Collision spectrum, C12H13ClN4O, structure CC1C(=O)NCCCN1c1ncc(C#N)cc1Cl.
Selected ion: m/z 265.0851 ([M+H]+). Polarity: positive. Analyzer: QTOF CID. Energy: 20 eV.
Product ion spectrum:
intense:
194.0480 [C9H9ClN3+]
moderate:
166.0169 [C7H5ClN3+] / 208.0272 [C9H7ClN3O+] / 237.0907 [C11H14ClN4+] / 265.0847 [C12H14ClN4O+]
